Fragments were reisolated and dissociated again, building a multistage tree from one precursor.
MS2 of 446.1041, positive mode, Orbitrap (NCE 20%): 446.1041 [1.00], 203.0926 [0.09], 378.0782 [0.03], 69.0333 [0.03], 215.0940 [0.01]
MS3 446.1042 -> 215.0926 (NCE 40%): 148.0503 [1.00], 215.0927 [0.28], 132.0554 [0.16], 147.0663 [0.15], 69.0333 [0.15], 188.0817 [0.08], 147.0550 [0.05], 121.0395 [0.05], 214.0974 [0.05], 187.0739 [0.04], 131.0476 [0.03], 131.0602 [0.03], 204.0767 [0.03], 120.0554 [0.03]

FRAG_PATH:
C20H21ClN5O3S+ -(C9H10ClNO2S)-> C11H11N4O+
{"adduct": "[M+H]+", "formula": "C20H20ClN5O3S", "smiles": "O=S(=O)(c1cccc(Cl)c1)N1CCN(c2ccc(-c3noc(C4CC4)n3)cn2)CC1"}
